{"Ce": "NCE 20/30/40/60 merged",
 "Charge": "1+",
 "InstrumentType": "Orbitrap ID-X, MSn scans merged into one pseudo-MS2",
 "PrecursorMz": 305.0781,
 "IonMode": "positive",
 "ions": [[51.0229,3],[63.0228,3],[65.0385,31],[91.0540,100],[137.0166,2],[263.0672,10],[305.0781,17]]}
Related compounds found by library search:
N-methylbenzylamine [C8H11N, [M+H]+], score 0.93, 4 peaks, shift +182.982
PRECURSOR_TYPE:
[M+H]+
MolecularFormula:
C15H16N2OS2
Structure, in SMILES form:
CSc1nc(=S)n(Cc2ccccc2)c(C)c1C(C)=O
Molecule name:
1-[1-benzyl-6-methyl-4-(methylsulfanyl)-2-thioxo-1,2-dihydro-5-pyrimidinyl]ethanone
